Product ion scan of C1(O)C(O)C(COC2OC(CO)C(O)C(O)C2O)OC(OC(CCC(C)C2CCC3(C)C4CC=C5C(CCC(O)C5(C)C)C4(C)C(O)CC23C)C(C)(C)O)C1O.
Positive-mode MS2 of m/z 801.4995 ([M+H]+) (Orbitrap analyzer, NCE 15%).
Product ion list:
strong (>30%): 423.361 [C30H47O+] 441.372 [C30H49O2+]
medium (5-30%): 405.351 [C30H45+] 459.382 [C30H51O3+] 163.060 [C6H11O5+] 145.049 [C6H9O4+] 325.112 [C12H21O10+] 603.423 [C36H59O7+]
